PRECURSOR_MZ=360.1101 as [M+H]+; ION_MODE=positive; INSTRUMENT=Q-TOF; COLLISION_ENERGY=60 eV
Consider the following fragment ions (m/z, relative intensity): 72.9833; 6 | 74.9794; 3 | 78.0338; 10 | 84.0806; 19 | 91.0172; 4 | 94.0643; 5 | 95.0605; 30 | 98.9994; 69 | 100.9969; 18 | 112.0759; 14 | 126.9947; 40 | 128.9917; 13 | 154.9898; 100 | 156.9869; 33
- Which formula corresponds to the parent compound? C18H18ClN3O3
- Structural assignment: O=C(Nc1ccccn1)C1CCN(C(=O)c2ccc(O)c(Cl)c2)CC1
